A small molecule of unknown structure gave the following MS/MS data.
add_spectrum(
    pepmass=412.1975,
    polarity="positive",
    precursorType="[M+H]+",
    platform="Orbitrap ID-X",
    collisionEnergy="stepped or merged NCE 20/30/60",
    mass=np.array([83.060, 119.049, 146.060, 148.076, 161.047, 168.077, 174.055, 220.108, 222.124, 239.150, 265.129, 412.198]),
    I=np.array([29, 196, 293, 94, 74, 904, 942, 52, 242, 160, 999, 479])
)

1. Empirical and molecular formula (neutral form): C21H25N5O4
2. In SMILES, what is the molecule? COc1ccc2cc(C(=O)NC3CCN(c4cn(C)c(=O)n(C)c4=O)CC3)[nH]c2c1
